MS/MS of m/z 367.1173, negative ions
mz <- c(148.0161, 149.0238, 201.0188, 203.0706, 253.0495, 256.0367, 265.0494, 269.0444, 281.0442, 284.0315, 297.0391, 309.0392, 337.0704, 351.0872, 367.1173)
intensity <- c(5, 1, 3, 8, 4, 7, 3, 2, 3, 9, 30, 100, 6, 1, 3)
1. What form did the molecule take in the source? [M-H]-
2. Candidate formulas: C15H29O4PS2 (+0.2 ppm), C14H17FN6O5 (+0.4 ppm), C21H20O6 (-3.8 ppm), C9H17F5N6O4 (+3.9 ppm); 53 CHNOPSFCl formulas within 5 ppm
3. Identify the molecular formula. C21H20O6
4. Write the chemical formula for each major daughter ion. 337.0704 C19H13O6-; 297.0391 C16H9O6-; 284.0315 C15H8O6-; 256.0367 C14H8O5-; 253.0495 C15H9O4-
5. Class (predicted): Phenylpropanoids and polyketides > Isoflavonoids > Hydroxyisoflavonoids
6. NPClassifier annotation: Shikimates and Phenylpropanoids; Coumarins
7. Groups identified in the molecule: phenol, methoxy, benzene ring, prenyl
8. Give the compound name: Glycycoumarin
9. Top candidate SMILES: COc1c(CC=C(C)C)c(O)cc2oc(=O)c(-c3ccc(O)cc3O)cc12
10. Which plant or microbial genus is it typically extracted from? Glycyrrhiza
11. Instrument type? Orbitrap ID-X
12. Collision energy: NCE 45%
